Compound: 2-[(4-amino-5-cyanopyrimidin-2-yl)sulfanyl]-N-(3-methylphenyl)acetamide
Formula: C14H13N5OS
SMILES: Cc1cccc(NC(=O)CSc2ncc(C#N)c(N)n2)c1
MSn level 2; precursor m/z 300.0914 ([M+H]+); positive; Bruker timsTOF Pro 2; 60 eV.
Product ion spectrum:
106.0403 100 C5H4N3+
79.0293 78 C4H3N2+
71.9902 43 C2H2NS+
151.0874 38
108.0673 14
165.0224 12 C6H5N4S+
81.0453 11
135.9966 10 C5H2N3S+
136.0634 9
107.0614 8
92.0244 5 C4H2N3+
136.0658 4
120.0795 4 C8H10N+
135.0434 3
92.0269 3
CCS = 171.2
